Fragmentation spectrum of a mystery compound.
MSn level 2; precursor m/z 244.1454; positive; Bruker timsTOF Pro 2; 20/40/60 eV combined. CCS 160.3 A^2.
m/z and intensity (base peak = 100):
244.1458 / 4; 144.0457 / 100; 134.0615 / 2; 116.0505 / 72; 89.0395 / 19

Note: [M+H]+ assumed; M = 244.1454 - 1.0073 = 243.1381 Da.
With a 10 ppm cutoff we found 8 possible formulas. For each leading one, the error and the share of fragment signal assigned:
C11H18FN3O2 -0.7 ppm, 0%
C6H19ClFN7 +2.8 ppm, 53%
C12H22NO2P -2.8 ppm, 0%
C14H17N3O +4.0 ppm, 100%
C9H17F4N3 +9.3 ppm, 0%
On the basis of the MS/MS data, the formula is C14H17N3O (+4.0 ppm; 8 rings and double bonds).
Fragments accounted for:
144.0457 C9H6NO+, loss of C5H12N2
116.0505 C8H6N+, loss of C6H12N2O
Likely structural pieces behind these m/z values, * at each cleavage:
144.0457 *C(=O)c1cccc2cc[nH]c12
116.0505 *c1cccc2cc[nH]c12
Note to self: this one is CC1CN(C(=O)c2cccc3cc[nH]c23)CCN1, C14H17N3O.
